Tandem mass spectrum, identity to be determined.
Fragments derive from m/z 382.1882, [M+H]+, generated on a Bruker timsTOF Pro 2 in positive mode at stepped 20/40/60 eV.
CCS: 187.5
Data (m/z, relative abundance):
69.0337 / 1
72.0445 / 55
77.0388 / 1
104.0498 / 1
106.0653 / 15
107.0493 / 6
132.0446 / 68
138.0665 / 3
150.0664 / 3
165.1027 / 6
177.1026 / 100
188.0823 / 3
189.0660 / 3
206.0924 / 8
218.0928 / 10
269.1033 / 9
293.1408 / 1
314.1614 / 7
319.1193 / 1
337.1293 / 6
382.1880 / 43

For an [M+H]+ ion, the uncharged species has mass 382.1882 - 1.0073 = 381.1809 Da.
Entry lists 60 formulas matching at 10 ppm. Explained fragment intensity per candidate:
C18H28N3O4P -2.1 ppm, 100%
C20H23N5O3 +2.2 ppm, 100%
C19H28ClN3O3 -2.6 ppm, 100%
C15H24ClN9O +4.4 ppm, 100%
C14H24N9O2P +4.9 ppm, 97%
Fragment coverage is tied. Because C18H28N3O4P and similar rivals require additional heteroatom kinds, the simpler C20H23N5O3 is chosen (+2.2 ppm; RDBE 12).
Proposed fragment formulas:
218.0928 C11H12N3O2+, loss of C9H12N2O
177.1026 C10H13N2O+, loss of C10H11N3O2
132.0446 C8H6NO+, loss of C12H18N4O2
106.0653 C7H8N+, loss of C13H16N4O3
72.0445 C3H6NO+, loss of C17H18N4O2
Structural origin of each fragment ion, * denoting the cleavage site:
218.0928 *CNC(=O)c1ccnc(NC(=O)C2CC2)c1
177.1026 *Cc1ccc(NC(=O)N(C)C)cc1
72.0445 *C(=O)N(C)C
The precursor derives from 2-cyclopropaneamido-N-({4-[(dimethylcarbamoyl)amino]phenyl}methyl)pyridine-4-carboxamide (C20H23N5O3), SMILES CN(C)C(=O)Nc1ccc(CNC(=O)c2ccnc(NC(=O)C3CC3)c2)cc1.
